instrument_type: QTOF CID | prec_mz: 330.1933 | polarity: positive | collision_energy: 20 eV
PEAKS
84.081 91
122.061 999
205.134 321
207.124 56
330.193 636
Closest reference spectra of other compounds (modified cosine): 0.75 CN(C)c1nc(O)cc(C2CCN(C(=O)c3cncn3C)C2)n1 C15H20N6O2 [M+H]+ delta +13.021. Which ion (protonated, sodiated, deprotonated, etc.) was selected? [M+H]+. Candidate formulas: C17H23N5O2 (+2.6 ppm), C14H27N5O2S (-7.7 ppm), C11H28ClN5O4 (+9.2 ppm); 26 CHNOPSFCl formulas within 10 ppm. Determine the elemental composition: C17H23N5O2. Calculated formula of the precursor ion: C17H24N5O2+. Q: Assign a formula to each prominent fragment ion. 205.134 C12H17N2O+; 122.061 C7H8NO+; 84.081 C5H10N+. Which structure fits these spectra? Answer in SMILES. CNC(=O)c1ccn(C2CCCN(Cc3ccc(OC)nc3)C2)n1.
